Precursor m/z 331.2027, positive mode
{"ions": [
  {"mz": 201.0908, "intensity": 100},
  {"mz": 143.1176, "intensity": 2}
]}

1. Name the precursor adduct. [M+H]+
2. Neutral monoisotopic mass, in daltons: 330.1943
3. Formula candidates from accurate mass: C17H31O4P (-1.7 ppm), C18H31ClO3 (-2.3 ppm), C19H26N2O3 (+3.3 ppm), C9H24F2N8O3 (+4.5 ppm); 14 CHNOPSFCl formulas within 5 ppm
4. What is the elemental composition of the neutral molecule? C19H26N2O3
5. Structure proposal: CC(O)c1ccc(-c2ccc(CNCCN3CCOCC3)o2)cc1
6. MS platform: Orbitrap ID-X
7. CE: NCE 15
